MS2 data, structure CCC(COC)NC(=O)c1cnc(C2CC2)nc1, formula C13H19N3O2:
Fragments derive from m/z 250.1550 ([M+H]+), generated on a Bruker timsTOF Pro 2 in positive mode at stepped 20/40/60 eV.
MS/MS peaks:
- high: 250.156
- mid: 119.061,120.068,121.077,137.072,147.056,149.072,164.083,218.129
- low: 68.051,70.030,80.050,82.030,92.050,93.045,94.066,97.040,102.092,151.087
